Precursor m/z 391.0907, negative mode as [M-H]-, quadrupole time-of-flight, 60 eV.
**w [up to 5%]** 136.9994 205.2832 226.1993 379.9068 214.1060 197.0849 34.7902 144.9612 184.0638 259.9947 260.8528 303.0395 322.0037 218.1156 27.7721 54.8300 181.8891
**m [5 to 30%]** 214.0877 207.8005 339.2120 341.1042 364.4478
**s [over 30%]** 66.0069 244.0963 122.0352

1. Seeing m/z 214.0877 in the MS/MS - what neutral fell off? C4H7N3OS2
2. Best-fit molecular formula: C17H20N4O3S2
3. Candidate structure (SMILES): Nc1nnc(SCC(=O)NC2(c3ccc4c(c3)OCCO4)CCCC2)s1
